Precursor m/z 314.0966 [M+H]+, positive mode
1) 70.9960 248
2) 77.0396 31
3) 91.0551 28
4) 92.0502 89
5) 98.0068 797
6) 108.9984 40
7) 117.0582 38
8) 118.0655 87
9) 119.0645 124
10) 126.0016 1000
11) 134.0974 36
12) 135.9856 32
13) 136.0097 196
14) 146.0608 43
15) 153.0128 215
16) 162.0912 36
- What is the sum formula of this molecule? C16H15N3O2S
- Inferred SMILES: CC(C)C(=O)Nc1ccc(Oc2ncnc3ccsc23)cc1
- Instrument: Bruker timsTOF Pro 2
- Energy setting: 60 eV
- Collision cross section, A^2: 182.9
